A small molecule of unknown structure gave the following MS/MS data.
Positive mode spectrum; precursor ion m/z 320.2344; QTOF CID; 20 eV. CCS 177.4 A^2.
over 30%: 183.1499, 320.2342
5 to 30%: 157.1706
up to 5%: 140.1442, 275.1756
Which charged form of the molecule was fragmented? [M+H]+
Q: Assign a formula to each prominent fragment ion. 275.1756 C16H23N2O2+; 183.1499 C10H19N2O+; 157.1706 C9H21N2+
Peak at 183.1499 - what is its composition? C10H19N2O+
Provide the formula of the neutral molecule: C18H29N3O2
Unsaturation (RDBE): 6
What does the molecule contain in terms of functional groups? alcohol; tertiary amine; urea; benzene ring
What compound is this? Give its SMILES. CN(C)CC1(CNC(=O)NC(CO)c2ccccc2)CCCC1
Q: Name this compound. 3-({1-[(dimethylamino)methyl]cyclopentyl}methyl)-1-[(1S)-2-hydroxy-1-phenylethyl]urea
